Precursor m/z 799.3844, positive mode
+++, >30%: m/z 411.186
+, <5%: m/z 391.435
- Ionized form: [2M+Na]+
- MolecularFormula: C22H26F2N2O2
- Instrument: Bruker timsTOF Pro 2
- Which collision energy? 40 eV
- Collision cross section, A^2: 295.2
